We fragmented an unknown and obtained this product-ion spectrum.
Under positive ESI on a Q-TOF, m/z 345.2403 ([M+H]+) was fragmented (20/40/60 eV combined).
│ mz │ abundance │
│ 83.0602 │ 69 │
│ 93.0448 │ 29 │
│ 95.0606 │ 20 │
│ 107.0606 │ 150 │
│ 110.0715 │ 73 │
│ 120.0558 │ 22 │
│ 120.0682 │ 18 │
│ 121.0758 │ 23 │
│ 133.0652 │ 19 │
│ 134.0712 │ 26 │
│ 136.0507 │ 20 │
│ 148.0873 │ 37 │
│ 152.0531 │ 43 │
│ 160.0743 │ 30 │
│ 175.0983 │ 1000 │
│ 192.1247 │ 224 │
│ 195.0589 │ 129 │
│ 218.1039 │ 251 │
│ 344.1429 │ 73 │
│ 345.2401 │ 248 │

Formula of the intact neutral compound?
C18H28N6O
SMILES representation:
Cn1ccnc1C(NC(=O)NC1(C)C(C)(C)C1(C)C)c1nccn1C
